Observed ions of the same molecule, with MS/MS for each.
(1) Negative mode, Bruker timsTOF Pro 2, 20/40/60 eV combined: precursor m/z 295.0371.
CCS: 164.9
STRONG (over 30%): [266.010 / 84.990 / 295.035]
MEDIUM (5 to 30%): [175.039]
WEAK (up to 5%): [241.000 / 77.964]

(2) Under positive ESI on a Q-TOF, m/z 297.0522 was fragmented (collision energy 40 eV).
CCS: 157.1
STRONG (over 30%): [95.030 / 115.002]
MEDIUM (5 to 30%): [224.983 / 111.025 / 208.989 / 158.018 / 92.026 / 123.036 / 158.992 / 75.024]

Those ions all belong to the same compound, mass 296.0444 from 295.0371 as [M-H]-; 296.0449 from 297.0522 as [M+H]+.
Neutral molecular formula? C10H11F3N2O3S. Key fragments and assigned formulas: from the [M+H]+ precursor, 224.983 C7H4F3O3S+, 208.989 C7H4F3O2S+. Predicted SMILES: O=S(=O)(NC1CNC1)c1ccccc1OC(F)(F)F.
